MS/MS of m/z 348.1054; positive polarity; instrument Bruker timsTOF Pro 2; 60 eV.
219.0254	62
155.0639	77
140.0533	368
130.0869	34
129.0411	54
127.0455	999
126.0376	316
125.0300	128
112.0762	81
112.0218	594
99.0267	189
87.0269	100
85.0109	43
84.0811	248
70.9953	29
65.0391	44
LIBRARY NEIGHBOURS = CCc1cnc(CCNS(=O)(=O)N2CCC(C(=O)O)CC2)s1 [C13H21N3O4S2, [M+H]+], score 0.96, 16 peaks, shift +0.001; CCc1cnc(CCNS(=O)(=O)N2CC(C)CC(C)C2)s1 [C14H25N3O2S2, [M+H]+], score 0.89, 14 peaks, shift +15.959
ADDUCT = [M+H]+
CANDIDATE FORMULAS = C11H15F2N7O2S (+1.5 ppm), C13H21N3O4S2 (+2.2 ppm), C12H26ClNO4S2 (-3.0 ppm), C10H17N7O5S (-8.8 ppm), C10H23Cl2N5O2S (+9.1 ppm); 86 CHNOPSFCl formulas within 10 ppm
FORMULA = C13H21N3O4S2
NAME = 1-{[2-(5-ethyl-1,3-thiazol-2-yl)ethyl]sulfamoyl}piperidine-3-carboxylic acid
SMILES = CCc1cnc(CCNS(=O)(=O)N2CCCC(C(=O)O)C2)s1
